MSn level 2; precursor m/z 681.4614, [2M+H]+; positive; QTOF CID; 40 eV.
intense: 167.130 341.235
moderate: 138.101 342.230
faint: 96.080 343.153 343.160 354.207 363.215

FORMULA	C20H28N4O
SMILES	OCC1(C(NCc2nnc3n2CCCCC3)c2ccccc2)CCC1
